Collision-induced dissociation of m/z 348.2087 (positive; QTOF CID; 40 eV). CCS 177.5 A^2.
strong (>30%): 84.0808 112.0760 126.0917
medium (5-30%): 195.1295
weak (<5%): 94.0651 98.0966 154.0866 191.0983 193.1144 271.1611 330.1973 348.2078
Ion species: [M+H]+. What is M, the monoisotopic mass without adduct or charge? 347.2009. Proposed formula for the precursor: C19H27FN3O2+. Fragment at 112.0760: C6H10NO+. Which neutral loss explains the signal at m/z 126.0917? C12H15FN2O. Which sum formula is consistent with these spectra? C19H26FN3O2. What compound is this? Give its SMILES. N1(C(C)=O)CCC(C(=O)Nc2cc(F)ccc2N2CCCCC2)CC1. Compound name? 1-acetyl-N-[5-fluoro-2-(piperidin-1-yl)phenyl]piperidine-4-carboxamide.
